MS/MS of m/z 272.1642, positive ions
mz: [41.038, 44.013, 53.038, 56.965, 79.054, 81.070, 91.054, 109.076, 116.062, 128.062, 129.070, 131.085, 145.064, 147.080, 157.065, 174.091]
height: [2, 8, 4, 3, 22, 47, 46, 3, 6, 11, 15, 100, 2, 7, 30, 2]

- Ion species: [M+H]+
- what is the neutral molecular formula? C17H21NO2
- Precursor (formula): C17H22NO2+
- Annotated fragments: 157.065 C11H9O+, 131.085 C10H11+, 91.054 C7H7+, 81.070 C6H9+, 79.054 C6H7+
- Any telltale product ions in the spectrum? 91.054 = benzyl/tropylium
- What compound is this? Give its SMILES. O=C(NC1CCC(O)CC1)c1ccc2c(c1)CCC=C2
- Which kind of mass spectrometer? Orbitrap ID-X
- Collision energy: NCE 60
